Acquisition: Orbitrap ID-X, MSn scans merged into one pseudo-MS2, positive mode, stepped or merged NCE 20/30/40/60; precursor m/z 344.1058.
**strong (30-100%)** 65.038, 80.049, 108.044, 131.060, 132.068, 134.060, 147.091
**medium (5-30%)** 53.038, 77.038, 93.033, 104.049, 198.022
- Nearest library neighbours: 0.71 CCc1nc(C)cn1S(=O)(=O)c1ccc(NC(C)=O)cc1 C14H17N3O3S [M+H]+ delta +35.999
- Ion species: [M+H]+
- Molecular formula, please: C17H17N3O3S
- Molecular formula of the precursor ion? C17H18N3O3S+
- Structural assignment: CC(=O)Nc1ccc(S(=O)(=O)n2cnc3cc(C)c(C)cc32)cc1
